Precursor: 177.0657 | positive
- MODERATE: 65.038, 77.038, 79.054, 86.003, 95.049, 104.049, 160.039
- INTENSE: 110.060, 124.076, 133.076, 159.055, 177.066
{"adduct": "[M+H]+", "formula": "C9H8N2O2", "neutral_losses": "H3N (ammonia) to 160.039; H2O (water) to 159.055; CO2 (carbon dioxide) to 133.076", "smiles": "Cc1ccn2ncc(C(=O)O)c2c1", "instrument": "Orbitrap ID-X, MSn scans merged into one pseudo-MS2", "collision_energy": "NCE 20/30/40/60 merged"}
